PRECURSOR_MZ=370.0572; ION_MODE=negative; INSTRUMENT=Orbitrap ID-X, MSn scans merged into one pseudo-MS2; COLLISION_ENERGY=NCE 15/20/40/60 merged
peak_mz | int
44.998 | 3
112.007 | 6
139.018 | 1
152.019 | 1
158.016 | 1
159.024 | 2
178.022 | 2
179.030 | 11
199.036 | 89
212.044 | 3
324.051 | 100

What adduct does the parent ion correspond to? [M+HCOO]-. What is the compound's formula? C15H11ClF3N3. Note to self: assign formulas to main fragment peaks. 324.051 C15H10ClF3N3-. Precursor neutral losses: CH2O2 (formic acid from the adduct) to 324.051. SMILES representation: Nc1nc2cc(C(F)(F)F)ccc2n1Cc1ccc(Cl)cc1.
